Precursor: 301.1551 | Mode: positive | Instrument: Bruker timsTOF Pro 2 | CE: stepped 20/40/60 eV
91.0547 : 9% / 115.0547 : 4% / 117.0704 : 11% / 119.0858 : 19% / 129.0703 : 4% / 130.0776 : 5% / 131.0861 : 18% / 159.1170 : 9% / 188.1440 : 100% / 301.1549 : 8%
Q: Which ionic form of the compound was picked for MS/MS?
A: [M+H]+
Q: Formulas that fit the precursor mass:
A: C17H20N2O3 (+1.4 ppm), C14H21FN2O4 (-2.4 ppm), C17H23ClF2 (+7.3 ppm), C12H26FO5P (-7.9 ppm), C14H24N2O3S (-9.8 ppm); 33 CHNOPSFCl formulas within 10 ppm
Q: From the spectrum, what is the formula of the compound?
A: C17H20N2O3
Q: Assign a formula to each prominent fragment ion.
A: 188.1440 C13H18N+; 131.0861 C10H11+; 119.0858 C9H11+
Q: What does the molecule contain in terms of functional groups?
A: carboxylic acid; tertiary amine; benzene ring; pyrrolidine
Q: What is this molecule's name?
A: 2-{[3-(4-ethylphenyl)pyrrolidin-1-yl]methyl}-1,3-oxazole-4-carboxylic acid
Q: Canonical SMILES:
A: CCc1ccc(C2CCN(Cc3nc(C(=O)O)co3)C2)cc1
